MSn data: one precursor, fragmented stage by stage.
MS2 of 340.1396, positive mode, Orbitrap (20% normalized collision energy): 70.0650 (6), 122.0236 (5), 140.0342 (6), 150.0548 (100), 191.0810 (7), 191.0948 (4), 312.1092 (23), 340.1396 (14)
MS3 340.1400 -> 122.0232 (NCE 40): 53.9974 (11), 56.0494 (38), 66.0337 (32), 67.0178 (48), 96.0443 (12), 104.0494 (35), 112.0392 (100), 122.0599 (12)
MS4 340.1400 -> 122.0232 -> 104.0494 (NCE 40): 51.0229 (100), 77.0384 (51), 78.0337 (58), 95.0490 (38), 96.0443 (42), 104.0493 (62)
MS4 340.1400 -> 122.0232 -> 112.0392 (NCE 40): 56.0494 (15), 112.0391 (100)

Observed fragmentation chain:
C17H18N5O3+ -(C11H14N4O)-> C6H4NO2+
What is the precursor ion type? [M+H]+
Based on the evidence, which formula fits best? C17H17N5O3
Propose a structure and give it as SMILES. c1(OC2CCN(C(=O)c3cccnc3OCC)C2)nccnc1C#N
